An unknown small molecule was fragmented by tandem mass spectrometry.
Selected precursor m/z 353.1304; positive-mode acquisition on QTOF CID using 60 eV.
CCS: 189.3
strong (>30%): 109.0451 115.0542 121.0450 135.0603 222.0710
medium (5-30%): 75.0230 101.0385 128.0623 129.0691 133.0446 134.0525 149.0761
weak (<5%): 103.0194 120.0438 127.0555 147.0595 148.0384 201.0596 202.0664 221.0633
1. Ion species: [M+H]+
2. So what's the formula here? C20H17FN2O3
3. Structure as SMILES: CN1C(=O)c2ccc(NC(=O)C3(c4cccc(F)c4)CCC3)cc2C1=O
